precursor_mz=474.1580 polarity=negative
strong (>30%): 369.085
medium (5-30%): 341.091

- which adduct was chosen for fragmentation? [M]-
- Formula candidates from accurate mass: C16H25F3N4O9 (+0.2 ppm), C30H22N2O4 (-1.1 ppm), C15H32ClN6O5PS (-1.4 ppm), C13H25F3N10O2S2 (+4.0 ppm); 168 CHNOPSFCl formulas within 5 ppm
- Provide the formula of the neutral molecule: C30H22N2O4
- In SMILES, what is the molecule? Cc1ccc(C)c(N2C(=O)c3ccc4c5c(ccc(c35)C2=O)C(=O)N(c2cc(C)ccc2C)C4=O)c1
- Substance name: 2,7-bis(2,5-dimethylphenyl)benzo[lmn][3,8]phenanthroline-1,3,6,8(2H,7H)-tetrone
- Instrument: Orbitrap ID-X
- Energy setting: 60% (normalized)
